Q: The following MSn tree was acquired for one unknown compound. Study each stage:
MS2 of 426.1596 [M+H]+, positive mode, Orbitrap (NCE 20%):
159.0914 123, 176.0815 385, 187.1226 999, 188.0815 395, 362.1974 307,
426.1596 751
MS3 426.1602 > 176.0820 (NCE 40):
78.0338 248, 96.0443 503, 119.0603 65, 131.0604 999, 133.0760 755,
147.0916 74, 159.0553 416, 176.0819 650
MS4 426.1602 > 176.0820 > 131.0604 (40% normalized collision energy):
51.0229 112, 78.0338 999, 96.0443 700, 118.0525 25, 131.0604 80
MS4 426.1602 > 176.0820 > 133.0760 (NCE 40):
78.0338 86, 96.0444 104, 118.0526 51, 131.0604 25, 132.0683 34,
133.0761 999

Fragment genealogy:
C21H24N5O3S+ -(C12H14N2O2S)-> C9H10N3O+ -(CH3NO)-> C8H7N2+
C21H24N5O3S+ -(C12H14N2O2S)-> C9H10N3O+ -(CHNO)-> C8H9N2+
Formula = C21H23N5O3S
Smiles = c12ccccc1N(C1CCN(C(=O)c3c(C)nc4ccccn34)CC1)S(=O)(=O)N2C
